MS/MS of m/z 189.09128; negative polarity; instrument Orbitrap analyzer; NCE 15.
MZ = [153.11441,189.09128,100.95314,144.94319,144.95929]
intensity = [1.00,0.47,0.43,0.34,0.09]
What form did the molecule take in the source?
[M+Cl]-
Deduce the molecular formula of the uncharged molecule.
C7H14N4
Fragment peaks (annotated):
153.11441 C7H13N4-
Neutral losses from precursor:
ClH (hydrogen chloride) to 153.11441
Index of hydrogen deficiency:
3
What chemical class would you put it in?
Organonitrogen compounds / Guanidines
Moieties:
nitrile, guanidine
Write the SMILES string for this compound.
CCC(C)(C)N=C(N)NC#N
Name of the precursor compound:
Guancydine
